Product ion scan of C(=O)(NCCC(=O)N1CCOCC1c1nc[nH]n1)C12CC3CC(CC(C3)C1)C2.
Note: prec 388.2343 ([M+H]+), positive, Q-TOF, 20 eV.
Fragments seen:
(135.118 4) C10H15+ | (155.094 54) C6H11N4O+ | (234.150 58) C14H20NO2+ | (388.235 100) C20H30N5O3+
CCS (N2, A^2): 193.3
